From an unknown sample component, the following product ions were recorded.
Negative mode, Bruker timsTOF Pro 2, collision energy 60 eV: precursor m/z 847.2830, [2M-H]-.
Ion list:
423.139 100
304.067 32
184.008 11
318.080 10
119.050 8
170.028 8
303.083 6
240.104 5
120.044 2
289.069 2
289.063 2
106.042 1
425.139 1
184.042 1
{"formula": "C23H24N2O4S", "smiles": "N(Cc1ccccc1)S(=O)(=O)c1cccc(C(=O)NCCc2ccccc2OC)c1"}
